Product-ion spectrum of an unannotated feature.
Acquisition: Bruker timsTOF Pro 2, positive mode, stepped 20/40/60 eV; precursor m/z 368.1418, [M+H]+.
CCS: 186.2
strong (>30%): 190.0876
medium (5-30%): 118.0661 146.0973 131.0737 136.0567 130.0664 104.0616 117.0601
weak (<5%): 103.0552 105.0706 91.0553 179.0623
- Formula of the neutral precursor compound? C20H18FN3O3
- Deduced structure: CC(NC(=O)c1cc2cc(F)ccc2[nH]1)c1cccc(N2CCOC2=O)c1
